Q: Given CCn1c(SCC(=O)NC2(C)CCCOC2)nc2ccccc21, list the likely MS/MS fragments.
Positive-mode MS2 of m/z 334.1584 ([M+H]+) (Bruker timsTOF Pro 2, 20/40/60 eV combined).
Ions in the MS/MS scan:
99.0810 | 4% C6H11O+,
119.0610 | 13% C7H7N2+,
132.0685 | 2% C8H8N2+,
150.0251 | 3% C7H6N2S+,
157.0769 | 6%,
158.0838 | 3%,
163.0332 | 11% C8H7N2S+,
177.0489 | 11% C9H9N2S+,
191.0645 | 24% C10H11N2S+,
219.0596 | 100% C11H11N2OS+,
236.0863 | 2% C11H14N3OS+,
334.1594 | 67% C17H24N3O2S+
CCS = 181.8
